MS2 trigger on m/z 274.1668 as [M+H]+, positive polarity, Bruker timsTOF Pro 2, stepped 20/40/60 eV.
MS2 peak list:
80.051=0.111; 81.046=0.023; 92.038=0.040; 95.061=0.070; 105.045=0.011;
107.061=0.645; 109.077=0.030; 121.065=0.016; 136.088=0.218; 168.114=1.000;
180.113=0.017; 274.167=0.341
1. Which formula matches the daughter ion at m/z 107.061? C6H7N2+
2. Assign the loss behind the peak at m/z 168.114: C6H6N2
3. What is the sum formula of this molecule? C14H19N5O
4. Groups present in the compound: methoxy, aniline nitrogen, pyridine, pyrimidine
5. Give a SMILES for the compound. COCc1nc(C)cc(N(C)Cc2ccc(N)nc2)n1
6. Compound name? N-[(6-aminopyridin-3-yl)methyl]-2-(methoxymethyl)-N,6-dimethylpyrimidin-4-amine
